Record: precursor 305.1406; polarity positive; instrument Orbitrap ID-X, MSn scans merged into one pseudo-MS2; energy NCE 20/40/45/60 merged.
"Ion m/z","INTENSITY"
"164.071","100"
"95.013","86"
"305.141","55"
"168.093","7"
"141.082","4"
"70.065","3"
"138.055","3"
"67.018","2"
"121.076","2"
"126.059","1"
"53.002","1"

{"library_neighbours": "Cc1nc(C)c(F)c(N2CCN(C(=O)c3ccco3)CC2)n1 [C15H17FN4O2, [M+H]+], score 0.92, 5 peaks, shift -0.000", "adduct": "[M+H]+", "neutral_mass": "304.1336", "formula": "C15H17FN4O2", "rdbe": "9", "name": "4-ethyl-5-fluoro-6-[4-(furan-2-carbonyl)piperazin-1-yl]pyrimidine", "smiles": "CCc1ncnc(N2CCN(C(=O)c3ccco3)CC2)c1F"}
